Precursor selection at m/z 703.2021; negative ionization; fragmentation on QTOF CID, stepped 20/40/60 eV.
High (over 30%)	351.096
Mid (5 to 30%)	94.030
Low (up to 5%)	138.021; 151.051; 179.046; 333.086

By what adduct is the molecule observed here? [2M-H]-. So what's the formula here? C17H15F3N2O3. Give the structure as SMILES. O=C(c1cccc(=O)[nH]1)N1CC(O)CC1c1ccccc1C(F)(F)F. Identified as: 6-{4-hydroxy-2-[2-(trifluoromethyl)phenyl]pyrrolidine-1-carbonyl}-1,2-dihydropyridin-2-one.
